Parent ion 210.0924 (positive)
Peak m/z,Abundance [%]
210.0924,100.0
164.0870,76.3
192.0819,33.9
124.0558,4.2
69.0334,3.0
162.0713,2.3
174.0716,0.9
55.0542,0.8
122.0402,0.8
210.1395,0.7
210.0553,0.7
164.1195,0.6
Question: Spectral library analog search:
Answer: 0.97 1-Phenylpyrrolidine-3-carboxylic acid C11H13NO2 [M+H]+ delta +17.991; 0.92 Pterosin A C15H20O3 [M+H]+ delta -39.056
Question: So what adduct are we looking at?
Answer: [M+H]+
Question: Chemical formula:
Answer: C11H12FNO2
Question: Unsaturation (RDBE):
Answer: 6
Question: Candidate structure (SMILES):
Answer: O=C(O)C1CCN(c2ccccc2F)C1
Question: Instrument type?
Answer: Orbitrap ID-X
Question: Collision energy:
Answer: 20% (normalized)
